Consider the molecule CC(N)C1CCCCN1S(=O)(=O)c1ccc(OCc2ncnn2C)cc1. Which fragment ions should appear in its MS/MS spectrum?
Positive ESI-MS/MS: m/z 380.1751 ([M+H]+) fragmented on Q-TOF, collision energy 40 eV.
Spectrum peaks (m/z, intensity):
major (above 30% of base peak): 96.056 [C4H6N3+] | moderate (5-30%): 188.083 [C10H10N3O+], 252.045 [C10H10N3O3S+] | minor (below 5%): 95.086 [C7H11+], 110.098 [C7H12N+], 112.113 [C7H14N+], 160.088 [C9H10N3+], 170.072 [C10H8N3+], 204.078
